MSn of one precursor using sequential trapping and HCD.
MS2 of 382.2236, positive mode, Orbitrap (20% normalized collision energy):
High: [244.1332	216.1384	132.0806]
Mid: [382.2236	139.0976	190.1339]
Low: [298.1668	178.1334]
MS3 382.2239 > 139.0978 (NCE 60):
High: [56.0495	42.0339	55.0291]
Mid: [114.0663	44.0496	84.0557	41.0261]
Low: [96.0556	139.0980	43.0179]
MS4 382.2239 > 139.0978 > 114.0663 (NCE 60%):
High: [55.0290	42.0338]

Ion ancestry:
C21H28N5O2+ -(C15H17NO2)-> C6H11N4+
Adduct	[M+H]+
Formula	C21H27N5O2
Smiles	Cc1nnc2n1CCN(C(=O)C1Cc3ccccc3CN1C(=O)CC(C)C)C2
